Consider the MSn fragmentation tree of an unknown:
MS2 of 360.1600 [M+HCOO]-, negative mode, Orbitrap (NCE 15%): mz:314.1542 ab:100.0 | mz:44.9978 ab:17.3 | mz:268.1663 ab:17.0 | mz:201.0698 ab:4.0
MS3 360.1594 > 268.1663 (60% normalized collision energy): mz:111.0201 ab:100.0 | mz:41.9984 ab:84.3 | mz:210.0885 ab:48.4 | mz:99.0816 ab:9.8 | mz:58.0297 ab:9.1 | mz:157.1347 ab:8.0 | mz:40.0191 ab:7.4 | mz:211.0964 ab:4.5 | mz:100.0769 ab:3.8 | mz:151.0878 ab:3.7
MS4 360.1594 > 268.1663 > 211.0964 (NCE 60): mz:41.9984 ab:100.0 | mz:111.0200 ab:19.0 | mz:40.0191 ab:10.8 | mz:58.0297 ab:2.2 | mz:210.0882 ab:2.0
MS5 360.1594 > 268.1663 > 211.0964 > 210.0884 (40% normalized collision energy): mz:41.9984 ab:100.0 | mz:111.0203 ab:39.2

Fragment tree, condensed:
C15H26N3O5S- -(C2H4O2S)-> C13H22N3O3- -(C4H9)-> C9H13N3O3- -(H)-> C9H12N3O3-
Formula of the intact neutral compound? C14H25N3O3S
Tentative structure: CC(=O)NCCCNC(=O)C1CSCN1C(=O)C(C)(C)C
